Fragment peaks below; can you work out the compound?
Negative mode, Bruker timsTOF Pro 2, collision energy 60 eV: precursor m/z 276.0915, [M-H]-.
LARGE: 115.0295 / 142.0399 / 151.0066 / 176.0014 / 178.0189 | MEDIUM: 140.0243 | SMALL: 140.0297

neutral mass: 277.0982
formula: C14H16ClN3O
groups: alcohol; aniline nitrogen; benzene ring; pyrimidine; aryl chloride
smiles: OCC1(CCNc2ncnc3cc(Cl)ccc23)CC1
